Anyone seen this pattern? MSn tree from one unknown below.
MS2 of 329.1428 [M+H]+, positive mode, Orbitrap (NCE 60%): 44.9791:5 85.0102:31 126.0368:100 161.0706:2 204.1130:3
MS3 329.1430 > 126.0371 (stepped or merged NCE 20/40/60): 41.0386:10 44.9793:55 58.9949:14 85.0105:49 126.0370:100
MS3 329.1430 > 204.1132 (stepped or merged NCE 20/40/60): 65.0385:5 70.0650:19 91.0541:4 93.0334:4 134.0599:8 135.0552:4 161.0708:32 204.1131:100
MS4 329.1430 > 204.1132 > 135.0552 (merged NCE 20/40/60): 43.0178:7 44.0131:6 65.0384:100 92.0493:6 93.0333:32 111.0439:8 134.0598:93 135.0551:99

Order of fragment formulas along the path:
C17H21N4OS+ -(C11H13N3O)-> C6H8NS+
C17H21N4OS+ -(C6H7NS)-> C11H14N3O+ -(C4H7N)-> C7H7N2O+
Question: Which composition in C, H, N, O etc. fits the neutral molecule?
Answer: C17H20N4OS
Question: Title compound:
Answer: 2-{4-[(2,4-dimethyl-1,3-thiazol-5-yl)methyl]piperazin-1-yl}-1,3-benzoxazole
Question: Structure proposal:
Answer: C1CN(c2nc3ccccc3o2)CCN1Cc1sc(C)nc1C
